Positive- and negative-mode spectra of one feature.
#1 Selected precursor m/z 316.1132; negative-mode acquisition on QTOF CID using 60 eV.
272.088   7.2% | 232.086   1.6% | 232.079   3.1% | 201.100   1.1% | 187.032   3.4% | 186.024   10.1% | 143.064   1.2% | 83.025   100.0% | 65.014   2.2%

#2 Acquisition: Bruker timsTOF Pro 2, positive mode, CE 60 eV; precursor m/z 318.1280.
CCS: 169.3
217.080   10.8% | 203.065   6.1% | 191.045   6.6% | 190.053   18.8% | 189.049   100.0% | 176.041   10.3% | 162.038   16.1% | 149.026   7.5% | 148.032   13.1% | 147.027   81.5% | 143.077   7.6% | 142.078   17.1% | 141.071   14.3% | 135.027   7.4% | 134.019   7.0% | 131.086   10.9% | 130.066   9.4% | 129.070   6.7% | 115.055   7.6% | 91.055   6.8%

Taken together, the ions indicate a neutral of 317.1205 from 316.1132 as [M-H]-, 317.1207 from 318.1280 as [M+H]+.
formula	C16H19N3O2S
fragments	from the [M+H]+ precursor, 217.080 C12H13N2S+, 189.049 C10H9N2S+, 176.041 C9H8N2S+, 162.038 C9H8NS+, 130.066 C9H8N+
name	N-{3-[4-(2-acetamido-1,3-thiazol-4-yl)phenyl]propyl}acetamide
smiles	O=C(C)Nc1nc(-c2ccc(CCCNC(C)=O)cc2)cs1
